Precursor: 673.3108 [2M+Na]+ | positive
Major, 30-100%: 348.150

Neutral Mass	325.1602
Formula	C16H21F2N3O2
Instrument	Bruker timsTOF Pro 2
Collision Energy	20 eV
Ccs	247.8
